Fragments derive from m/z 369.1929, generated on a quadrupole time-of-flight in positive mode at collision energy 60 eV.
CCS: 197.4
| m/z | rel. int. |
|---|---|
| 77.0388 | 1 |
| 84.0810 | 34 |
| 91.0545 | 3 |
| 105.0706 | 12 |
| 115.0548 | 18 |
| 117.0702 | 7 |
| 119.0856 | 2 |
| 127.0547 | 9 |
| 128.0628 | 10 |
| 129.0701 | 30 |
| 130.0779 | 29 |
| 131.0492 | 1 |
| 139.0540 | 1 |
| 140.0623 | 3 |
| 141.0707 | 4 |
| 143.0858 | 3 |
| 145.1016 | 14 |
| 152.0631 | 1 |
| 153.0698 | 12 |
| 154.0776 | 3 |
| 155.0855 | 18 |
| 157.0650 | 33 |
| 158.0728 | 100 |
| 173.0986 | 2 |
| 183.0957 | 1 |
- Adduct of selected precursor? [M+H]+
- Which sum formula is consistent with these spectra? C20H24N4O3
- Does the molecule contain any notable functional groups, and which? carboxylic acid, amide, benzene ring, piperidine
- Elucidated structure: Cc1ccc(C2CC2C(=O)N2CCCC(n3cc(C(=O)O)nn3)C2)cc1C
